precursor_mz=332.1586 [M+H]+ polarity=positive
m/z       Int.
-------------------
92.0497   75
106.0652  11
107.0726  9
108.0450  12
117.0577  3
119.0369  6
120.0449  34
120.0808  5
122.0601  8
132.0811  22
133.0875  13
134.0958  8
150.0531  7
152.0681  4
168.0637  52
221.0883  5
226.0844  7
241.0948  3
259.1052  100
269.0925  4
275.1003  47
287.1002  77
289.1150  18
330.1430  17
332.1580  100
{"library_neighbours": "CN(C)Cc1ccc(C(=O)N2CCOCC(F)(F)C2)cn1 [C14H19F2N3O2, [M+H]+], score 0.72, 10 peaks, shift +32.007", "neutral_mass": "331.1508", "candidate_formulas": "C15H20F3N3O2 (+1.7 ppm), C12H24F3N3O2S (-8.5 ppm), C14H28Cl2FNO2 (+9.7 ppm); 43 CHNOPSFCl formulas within 10 ppm", "formula": "C15H20F3N3O2", "fragments": "289.1150 C13H16F3N2O2+, 287.1002 C13H14F3N2O2+, 275.1003 C12H14F3N2O2+, 259.1052 C12H14F3N2O+, 168.0637 C6H9F3NO+, 120.0449 C7H6NO+, 106.0652 C7H8N+, 92.0497 C6H6N+", "neutral_losses": "C2H7N (dimethylamine or ethylamine) to 287.1002", "smiles": "CN(C)Cc1ccc(C(=O)N2CCCC(O)(C(F)(F)F)C2)cn1", "instrument": "Bruker timsTOF Pro 2", "collision_energy": "40 eV", "ccs": "178.0"}
